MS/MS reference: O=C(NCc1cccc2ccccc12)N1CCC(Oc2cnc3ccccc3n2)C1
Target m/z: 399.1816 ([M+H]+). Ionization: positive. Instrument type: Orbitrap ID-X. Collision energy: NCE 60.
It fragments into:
<mz>141.0698 70.0649 96.0442</mz>
<I>100 22 6</I>
<ann>"C11H9+" "C4H8N+" "C5H6NO+"</ann>
